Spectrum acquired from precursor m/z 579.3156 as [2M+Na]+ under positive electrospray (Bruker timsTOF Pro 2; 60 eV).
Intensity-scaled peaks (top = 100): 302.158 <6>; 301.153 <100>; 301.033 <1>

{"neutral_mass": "278.1630", "formula": "C15H22N2O3", "rdbe": "6"}
